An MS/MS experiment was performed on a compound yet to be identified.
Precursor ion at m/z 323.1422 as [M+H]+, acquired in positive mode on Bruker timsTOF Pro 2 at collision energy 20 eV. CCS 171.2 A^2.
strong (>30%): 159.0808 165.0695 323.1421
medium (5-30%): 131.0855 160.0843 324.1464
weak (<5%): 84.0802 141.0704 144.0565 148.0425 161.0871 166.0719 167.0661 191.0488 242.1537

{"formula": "C16H22N2O3S", "smiles": "Cc1ccccc1C1CC1C(=O)N1CCCC(S(N)(=O)=O)C1"}
